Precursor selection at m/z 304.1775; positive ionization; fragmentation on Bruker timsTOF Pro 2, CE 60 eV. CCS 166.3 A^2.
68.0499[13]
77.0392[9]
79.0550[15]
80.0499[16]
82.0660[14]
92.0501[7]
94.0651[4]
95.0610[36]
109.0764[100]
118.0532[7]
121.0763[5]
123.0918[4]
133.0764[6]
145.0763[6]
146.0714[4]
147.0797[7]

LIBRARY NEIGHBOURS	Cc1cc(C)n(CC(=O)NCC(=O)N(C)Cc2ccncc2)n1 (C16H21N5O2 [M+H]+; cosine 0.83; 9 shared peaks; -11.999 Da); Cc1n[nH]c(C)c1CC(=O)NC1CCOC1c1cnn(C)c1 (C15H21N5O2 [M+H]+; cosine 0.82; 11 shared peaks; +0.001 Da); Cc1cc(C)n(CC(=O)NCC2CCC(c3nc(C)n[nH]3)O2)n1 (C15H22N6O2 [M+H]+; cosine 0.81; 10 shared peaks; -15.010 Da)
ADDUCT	[M+H]+
NEUTRAL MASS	303.1695
FORMULA	C15H21N5O2
PRECURSOR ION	C15H22N5O2+
FRAGMENTS	109.0764 C6H9N2+; 95.0610 C5H7N2+; 82.0660 C5H8N+; 80.0499 C5H6N+; 68.0499 C4H6N+
GROUPS	amide, pyrazole
SMILES	C1(c2ccnn2C)OCCC1NC(=O)Cn1nc(C)cc1C
